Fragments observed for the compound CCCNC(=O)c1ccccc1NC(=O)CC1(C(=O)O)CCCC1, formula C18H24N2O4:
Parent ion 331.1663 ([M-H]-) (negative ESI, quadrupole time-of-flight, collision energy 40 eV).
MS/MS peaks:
> 30 % | 92.050,177.103
5–30 % | 227.119,228.103
≤ 5 % | 109.066,153.056,269.165
